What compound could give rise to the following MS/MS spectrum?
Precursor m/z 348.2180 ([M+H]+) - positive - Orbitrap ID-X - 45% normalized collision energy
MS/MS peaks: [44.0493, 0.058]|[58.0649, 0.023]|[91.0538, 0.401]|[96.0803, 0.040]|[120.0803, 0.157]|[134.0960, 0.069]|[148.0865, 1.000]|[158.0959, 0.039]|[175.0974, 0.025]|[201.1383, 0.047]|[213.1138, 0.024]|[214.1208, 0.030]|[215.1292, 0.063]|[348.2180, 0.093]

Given [M+H]+, one obtains M = 348.2180 - 1.0073 = 347.2107 Da.
10 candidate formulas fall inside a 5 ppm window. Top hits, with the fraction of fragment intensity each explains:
C21H25N5 -0.8 ppm, 100%
C13H29N7O2S +1.1 ppm, 38%
C20H29NO4 +3.1 ppm, 44%
C18H31F2NOS +3.7 ppm, 38%
C18H26FN5O -4.1 ppm, 100%
Coverage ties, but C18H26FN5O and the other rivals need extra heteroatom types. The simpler C21H25N5 is right (-0.8 ppm; RDBE 12).
Fragment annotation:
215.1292 C12H15N4+, loss of C9H11N
201.1383 C13H17N2+, loss of C8H9N3
148.0865 C8H10N3+, loss of C13H16N2
134.0960 C9H12N+, loss of C12H14N4
120.0803 C8H10N+, loss of C13H16N4
91.0538 C7H7+, loss of C14H19N5; benzyl/tropylium
44.0493 C2H6N+, loss of C19H20N4
Observed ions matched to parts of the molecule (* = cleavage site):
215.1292 *C1CN(c2cc(C)nc3cc(C)nn23)CC1*
201.1383 *N1CC2CN(Cc3ccccc3)CC2C1
148.0865 *c1cc(C)nc2cc(C)nn12
134.0960 *CN(C*)Cc1ccccc1
Match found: C21H25N5 / Cc1cc(N2CC3CN(Cc4ccccc4)CC3C2)n2nc(C)cc2n1
